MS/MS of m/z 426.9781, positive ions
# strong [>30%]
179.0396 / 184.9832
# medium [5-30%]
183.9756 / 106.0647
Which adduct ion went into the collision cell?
[M+H]+
Write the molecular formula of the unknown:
C16H15BrN2O3S2
Identify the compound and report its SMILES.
CCc1cc(-c2csc(S(=O)(=O)Nc3ccc(C)cc3Br)c2)on1
Record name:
N-(2-bromo-4-methylphenyl)-4-(3-ethyl-1,2-oxazol-5-yl)thiophene-2-sulfonamide
Instrument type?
Orbitrap ID-X
Energy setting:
NCE 45
